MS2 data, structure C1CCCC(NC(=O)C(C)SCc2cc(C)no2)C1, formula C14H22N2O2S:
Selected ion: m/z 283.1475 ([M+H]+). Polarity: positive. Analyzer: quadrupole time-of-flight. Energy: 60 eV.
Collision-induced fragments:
66.0464 3 C5H6+
68.0499 13 C4H6N+
82.0652 11 C5H8N+
83.0854 5 C6H11+
87.0260 5 C4H7S+
96.0445 100 C5H6NO+
100.0214 4 C4H6NS+
128.0165 7 C5H6NOS+
CCS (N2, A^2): 164.6
